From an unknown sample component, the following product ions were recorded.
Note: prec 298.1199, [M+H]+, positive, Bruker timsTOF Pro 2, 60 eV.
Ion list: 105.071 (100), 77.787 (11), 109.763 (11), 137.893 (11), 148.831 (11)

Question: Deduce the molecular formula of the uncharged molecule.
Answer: C15H20ClNO3
Question: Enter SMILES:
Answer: CCOc1cc(Cl)ccc1CNC(=O)C1(O)CCCC1
